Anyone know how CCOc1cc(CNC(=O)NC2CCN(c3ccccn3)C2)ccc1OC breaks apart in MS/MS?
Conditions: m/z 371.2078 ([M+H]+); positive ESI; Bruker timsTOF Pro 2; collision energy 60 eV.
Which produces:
78.034	110	C5H4N+
91.054	27	C7H7+
94.042	226
107.050	29	C7H7O+
107.061	45	C6H7N2+
109.065	39	C7H9O+
119.061	92	C7H7N2+
122.037	429
130.066	31	C9H8N+
131.061	44	C8H7N2+
132.069	126	C8H8N2+
137.060	999	C8H9O2+
145.076	63	C9H9N2+
147.092	306	C9H11N2+
165.092	206	C10H13O2+
190.098	39	C10H12N3O+
